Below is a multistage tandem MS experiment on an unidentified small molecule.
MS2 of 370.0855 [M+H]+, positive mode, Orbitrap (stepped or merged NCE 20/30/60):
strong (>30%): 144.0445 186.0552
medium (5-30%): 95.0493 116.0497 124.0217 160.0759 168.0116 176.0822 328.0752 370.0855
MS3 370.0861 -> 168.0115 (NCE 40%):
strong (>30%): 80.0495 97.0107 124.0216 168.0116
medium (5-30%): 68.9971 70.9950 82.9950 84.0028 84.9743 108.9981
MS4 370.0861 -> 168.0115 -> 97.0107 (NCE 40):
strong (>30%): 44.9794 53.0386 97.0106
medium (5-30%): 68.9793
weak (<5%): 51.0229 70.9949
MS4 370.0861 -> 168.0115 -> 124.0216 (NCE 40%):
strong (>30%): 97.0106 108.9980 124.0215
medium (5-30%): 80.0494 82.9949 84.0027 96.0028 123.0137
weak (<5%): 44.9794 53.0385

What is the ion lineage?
C18H16N3O4S+ -(C11H10N2O2)-> C7H6NO2S+ -(CO2)-> C6H6NS+
formula	C18H15N3O4S
smiles	CC(=NNC(=O)c1c(-c2ccccc2)noc1C)c1ccc(C(=O)O)s1
